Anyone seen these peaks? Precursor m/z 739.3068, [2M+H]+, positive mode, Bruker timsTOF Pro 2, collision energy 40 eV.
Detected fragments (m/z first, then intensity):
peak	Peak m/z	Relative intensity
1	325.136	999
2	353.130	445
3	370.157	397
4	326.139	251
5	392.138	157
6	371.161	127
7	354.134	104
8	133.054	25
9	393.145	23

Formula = C20H20FN3O3
